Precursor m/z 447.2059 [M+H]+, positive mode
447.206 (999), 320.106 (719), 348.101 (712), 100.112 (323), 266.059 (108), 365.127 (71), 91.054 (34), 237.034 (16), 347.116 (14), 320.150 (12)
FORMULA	C22H30N4O4S
FRAGMENTS	365.127 C16H21N4O4S+; 348.101 C16H18N3O4S+; 320.106 C15H18N3O3S+; 266.059 C11H12N3O3S+; 100.112 C6H14N+
NAME	N-CYCLOHEXYL-1-[4-(5-ETHYL-1,2,4-OXADIAZOL-3-YL)BENZENESULFONYL]PIPERIDINE-4-CARBOXAMIDE
SMILES	CCc1nc(-c2ccc(S(=O)(=O)N3CCC(C(=O)NC4CCCCC4)CC3)cc2)no1
INSTRUMENT	Orbitrap ID-X
COLLISION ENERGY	20% (normalized)
